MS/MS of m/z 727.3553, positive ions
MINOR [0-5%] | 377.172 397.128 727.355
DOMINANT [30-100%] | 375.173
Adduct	[2M+Na]+
Formula	C18H28N2O3S
Instrument	Bruker timsTOF Pro 2
Collision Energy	20 eV
Ccs	263.6
